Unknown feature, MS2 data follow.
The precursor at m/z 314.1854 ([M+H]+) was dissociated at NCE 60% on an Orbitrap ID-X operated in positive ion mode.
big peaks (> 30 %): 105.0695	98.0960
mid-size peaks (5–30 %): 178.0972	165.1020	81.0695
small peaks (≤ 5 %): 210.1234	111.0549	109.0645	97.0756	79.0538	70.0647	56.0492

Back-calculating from [M+H]+, 314.1854 - 1.0073 yields a neutral mass of 313.1781 Da.
13 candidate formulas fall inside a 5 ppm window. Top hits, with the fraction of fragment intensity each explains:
C13H24ClN7 -0.2 ppm, 98%
C11H20FN9O +2.0 ppm, 98%
C18H23N3O2 -2.9 ppm, 100%
C16H22F3N3 +4.9 ppm, 92%
m/z 109.0645 is explained by C18H23N3O2 as C7H9O+; no subformula of C13H24ClN7 matches it.
Going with C18H23N3O2 here - most fragments fit it, -2.9 ppm off, RDBE 9.
The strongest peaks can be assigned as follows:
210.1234 C10H16N3O2+, loss of C8H8
178.0972 C9H12N3O+, loss of C9H12O
165.1020 C9H13N2O+, loss of C9H11NO
105.0695 C8H9+, loss of C10H15N3O2
98.0960 C6H12N+, loss of C12H12N2O2
97.0756 C5H9N2+, loss of C13H15NO2
81.0695 C6H9+, loss of C12H15N3O2
79.0538 C6H7+, loss of C12H17N3O2
The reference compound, c1ccc(CC(=O)NC2(c3nc(C)no3)CCCCC2)c(C)c1, has the formula C18H23N3O2.
